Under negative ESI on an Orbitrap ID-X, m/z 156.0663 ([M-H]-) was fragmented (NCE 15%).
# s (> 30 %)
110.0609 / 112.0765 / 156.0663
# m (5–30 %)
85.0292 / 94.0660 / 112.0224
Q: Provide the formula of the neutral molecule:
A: C7H11NO3
Q: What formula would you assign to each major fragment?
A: 112.0765 C6H10NO-; 110.0609 C6H8NO-; 94.0660 C6H8N-; 85.0292 C4H5O2-
Q: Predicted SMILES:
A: CN(C)C(=O)C1(C(=O)O)CC1
